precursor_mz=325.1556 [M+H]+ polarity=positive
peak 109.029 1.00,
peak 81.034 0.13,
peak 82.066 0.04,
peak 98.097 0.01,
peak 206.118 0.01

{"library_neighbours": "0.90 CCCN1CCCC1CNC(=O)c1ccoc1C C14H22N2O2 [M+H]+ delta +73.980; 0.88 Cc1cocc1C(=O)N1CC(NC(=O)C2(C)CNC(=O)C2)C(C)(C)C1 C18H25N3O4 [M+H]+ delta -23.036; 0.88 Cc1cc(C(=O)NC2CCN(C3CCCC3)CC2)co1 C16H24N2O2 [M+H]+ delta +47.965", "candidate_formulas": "C19H20N2O3 (+2.9 ppm), C17H22F2N2S (+3.5 ppm), C10H25N6O2PS (-4.3 ppm); 42 CHNOPSFCl formulas within 10 ppm", "formula": "C19H20N2O3", "precursor_ion": "C19H21N2O3+", "fragments": "109.029 C6H5O2+, 82.066 C5H8N+, 81.034 C5H5O+", "groups": "amide, nitrile, benzene ring, furan", "smiles": "N#Cc1cccc(OCc2ccoc2C(=O)N2CCCCCC2)c1", "instrument": "Bruker timsTOF Pro 2", "collision_energy": "60 eV", "ccs": "182.1"}
